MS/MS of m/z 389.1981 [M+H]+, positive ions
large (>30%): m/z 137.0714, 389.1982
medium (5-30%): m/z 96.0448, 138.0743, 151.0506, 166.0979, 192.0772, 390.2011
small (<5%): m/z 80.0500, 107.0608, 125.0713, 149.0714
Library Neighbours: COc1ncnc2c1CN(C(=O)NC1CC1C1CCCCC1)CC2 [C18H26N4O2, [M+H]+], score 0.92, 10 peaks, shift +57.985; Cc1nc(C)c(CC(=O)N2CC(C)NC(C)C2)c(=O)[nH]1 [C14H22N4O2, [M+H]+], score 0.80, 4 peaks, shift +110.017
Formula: C23H24N4O2
Smiles: O(C)c1ncnc2c1CN(C(=O)NCCc1ccc(-c3ccccc3)cc1)CC2
Name: N-(2-{[1,1'-biphenyl]-4-yl}ethyl)-4-methoxy-5H,6H,7H,8H-pyrido[4,3-d]pyrimidine-6-carboxamide
Instrument: Bruker timsTOF Pro 2
Collision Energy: stepped 20/40/60 eV
Ccs: 183.9
